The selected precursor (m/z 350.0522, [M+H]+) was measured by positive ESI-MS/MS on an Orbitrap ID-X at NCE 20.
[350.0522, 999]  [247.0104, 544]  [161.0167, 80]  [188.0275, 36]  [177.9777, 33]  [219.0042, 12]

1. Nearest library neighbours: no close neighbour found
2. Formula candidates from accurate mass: C9H21ClN3O3PS2 (-0.4 ppm), C17H11N5S2 (-1.9 ppm), C11H16ClF3NO4P (-2.4 ppm); 56 CHNOPSFCl formulas within 5 ppm
3. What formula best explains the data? C17H11N5S2
4. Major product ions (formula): 247.0104 C10H7N4S2+
5. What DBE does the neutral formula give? 15
6. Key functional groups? thioether; benzene ring; thiazole
7. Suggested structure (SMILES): c1cccc2sc(-c3nnc4n3N=C(c3ccccc3)CS4)nc12
